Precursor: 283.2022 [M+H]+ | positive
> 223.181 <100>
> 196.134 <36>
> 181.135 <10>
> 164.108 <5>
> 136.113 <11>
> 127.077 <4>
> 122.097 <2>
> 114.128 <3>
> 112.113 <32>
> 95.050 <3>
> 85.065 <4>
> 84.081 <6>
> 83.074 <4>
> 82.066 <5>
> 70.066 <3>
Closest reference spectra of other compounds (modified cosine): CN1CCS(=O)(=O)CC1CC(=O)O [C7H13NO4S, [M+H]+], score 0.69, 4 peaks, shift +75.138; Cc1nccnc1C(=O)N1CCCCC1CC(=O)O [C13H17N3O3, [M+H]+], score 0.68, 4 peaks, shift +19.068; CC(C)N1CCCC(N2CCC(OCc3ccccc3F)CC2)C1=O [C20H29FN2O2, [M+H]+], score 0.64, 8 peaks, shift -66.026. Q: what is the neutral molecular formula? C15H26N2O3. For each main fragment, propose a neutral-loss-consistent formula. 223.181 C13H23N2O+; 196.134 C11H18NO2+; 181.135 C10H17N2O+; 136.113 C9H14N+; 112.113 C7H14N+. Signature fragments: 84.081 = tetrahydropyridinium (piperidine type). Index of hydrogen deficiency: 4. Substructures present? ester; lactam; methoxy; tertiary amine; pyrrolidine. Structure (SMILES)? COC(=O)C1(C)CCCN1C1CCCN(C(C)C)C1=O. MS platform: Bruker timsTOF Pro 2. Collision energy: 40 eV. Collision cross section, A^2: 165.1.
